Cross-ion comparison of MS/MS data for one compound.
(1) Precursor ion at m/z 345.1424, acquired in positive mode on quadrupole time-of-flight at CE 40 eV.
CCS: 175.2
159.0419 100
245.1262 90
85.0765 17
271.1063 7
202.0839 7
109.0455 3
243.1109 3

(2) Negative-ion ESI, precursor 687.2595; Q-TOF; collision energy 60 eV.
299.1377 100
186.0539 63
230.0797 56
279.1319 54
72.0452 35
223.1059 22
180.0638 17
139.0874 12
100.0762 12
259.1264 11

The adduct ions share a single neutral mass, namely 344.1351 from 345.1424 as [M+H]+; 344.1334 from 687.2595 as [2M-H]-.
{"formula": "C16H19F3N2O3", "fragments": "from the [M+H]+ precursor, 271.1063 C13H14F3N2O+, 245.1262 C12H16F3N2+, 202.0839 C10H11F3N+, 159.0419 C8H6F3+, 85.0765 C4H9N2+", "smiles": "CC(C(=O)O)C(=O)N1CCN(Cc2ccc(C(F)(F)F)cc2)CC1"}
